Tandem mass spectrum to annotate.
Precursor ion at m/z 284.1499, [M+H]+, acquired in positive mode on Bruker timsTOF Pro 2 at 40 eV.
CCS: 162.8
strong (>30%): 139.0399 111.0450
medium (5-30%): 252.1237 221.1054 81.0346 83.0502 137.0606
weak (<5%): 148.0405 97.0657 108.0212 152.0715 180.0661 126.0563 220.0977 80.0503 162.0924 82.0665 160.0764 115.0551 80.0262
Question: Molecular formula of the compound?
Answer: C14H21NO5
Question: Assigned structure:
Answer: c1cc(COC)oc1C(=O)N1CC(OC)CC1COC
